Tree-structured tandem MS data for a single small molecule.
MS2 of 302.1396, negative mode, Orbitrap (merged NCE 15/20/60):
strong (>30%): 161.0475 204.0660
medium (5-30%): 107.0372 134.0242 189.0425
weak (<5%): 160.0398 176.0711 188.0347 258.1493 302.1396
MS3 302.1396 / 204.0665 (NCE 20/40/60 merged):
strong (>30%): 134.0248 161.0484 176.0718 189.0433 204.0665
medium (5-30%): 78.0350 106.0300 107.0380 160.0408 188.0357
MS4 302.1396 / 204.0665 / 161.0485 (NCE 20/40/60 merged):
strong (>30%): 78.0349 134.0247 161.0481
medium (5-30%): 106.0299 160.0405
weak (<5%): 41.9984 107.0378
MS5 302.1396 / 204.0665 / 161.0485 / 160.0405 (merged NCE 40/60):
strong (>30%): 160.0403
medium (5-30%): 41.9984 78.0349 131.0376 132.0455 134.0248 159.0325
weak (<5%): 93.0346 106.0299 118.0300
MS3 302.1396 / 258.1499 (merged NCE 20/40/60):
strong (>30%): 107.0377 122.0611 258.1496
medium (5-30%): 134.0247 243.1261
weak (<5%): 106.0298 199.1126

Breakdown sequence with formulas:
C17H20NO4-, minus C6H10O gives C11H10NO3-, minus C2H3O gives C9H7NO2-, minus H gives C9H6NO2-
C17H20NO4-, minus CO2 gives C16H20NO2-
{"adduct": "[M-H]-", "formula": "C17H21NO4", "smiles": "COc1ccc(NC(=O)C2CC(=O)OC23CCCCC3)cc1"}
